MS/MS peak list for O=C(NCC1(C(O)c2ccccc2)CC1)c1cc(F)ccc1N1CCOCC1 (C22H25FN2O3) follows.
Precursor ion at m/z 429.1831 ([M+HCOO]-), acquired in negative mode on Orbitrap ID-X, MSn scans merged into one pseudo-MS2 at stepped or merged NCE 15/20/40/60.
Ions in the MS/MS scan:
strong (>30%): 383.1775 44.9978
medium (5-30%): 111.0250 136.0565 130.0422 145.0658 202.0872 41.9983 305.1305
weak (<5%): 124.0566 162.0358 134.0410 180.0465 95.0301 117.0708
